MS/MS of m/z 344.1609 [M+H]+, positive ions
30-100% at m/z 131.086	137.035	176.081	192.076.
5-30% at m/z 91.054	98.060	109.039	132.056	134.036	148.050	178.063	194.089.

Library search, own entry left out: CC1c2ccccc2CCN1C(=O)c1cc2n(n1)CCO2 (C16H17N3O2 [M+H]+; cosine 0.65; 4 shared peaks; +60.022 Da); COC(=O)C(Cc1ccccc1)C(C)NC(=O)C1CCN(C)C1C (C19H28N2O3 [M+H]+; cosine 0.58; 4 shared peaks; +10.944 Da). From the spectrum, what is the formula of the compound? C18H21N3O4. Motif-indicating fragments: 91.054 = benzyl/tropylium. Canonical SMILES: Cn1ncc(C(=O)O)c1C(=O)N1CCOC(CCc2ccccc2)C1. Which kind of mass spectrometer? Bruker timsTOF Pro 2. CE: 40 eV. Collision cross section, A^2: 174.8.
